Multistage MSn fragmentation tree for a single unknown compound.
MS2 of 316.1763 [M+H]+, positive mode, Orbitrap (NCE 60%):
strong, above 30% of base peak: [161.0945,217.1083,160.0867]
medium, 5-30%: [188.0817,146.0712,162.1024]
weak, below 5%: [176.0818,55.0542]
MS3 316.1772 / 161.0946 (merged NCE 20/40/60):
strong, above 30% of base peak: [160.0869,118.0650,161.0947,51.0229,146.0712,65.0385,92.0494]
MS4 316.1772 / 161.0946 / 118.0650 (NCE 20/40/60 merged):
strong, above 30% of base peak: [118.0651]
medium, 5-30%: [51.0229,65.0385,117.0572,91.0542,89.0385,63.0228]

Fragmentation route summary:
C16H22N5O2+, minus C7H11N2O2 gives C9H11N3+, minus CH3N2 gives C8H8N+
Which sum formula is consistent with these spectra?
C16H21N5O2
Propose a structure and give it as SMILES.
Cc1cc(C(=O)N2CC(=O)NCC2(C)C)c2c(C)nn(C)c2n1
